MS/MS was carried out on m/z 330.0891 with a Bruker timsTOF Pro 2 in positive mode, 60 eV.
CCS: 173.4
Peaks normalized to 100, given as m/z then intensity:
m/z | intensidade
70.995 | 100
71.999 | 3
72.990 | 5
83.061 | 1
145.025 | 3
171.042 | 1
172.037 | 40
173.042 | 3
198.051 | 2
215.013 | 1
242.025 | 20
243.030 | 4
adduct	[M+H]+
formula	C14H14F3N3OS
smiles	CNCC(=O)NCc1csc(-c2ccc(C(F)(F)F)cc2)n1
